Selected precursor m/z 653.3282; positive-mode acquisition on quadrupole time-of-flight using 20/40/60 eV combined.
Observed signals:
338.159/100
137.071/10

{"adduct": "[2M+Na]+", "neutral_mass": "315.1695", "formula": "C16H21N5O2", "precursor_ion": "C32H42N10NaO4+", "fragments": "338.159 C16H21N5NaO2+; 137.071 C7H9N2O+", "smiles": "O=C(CCCn1cccn1)N1CCCC1c1noc(C2CC2)n1"}
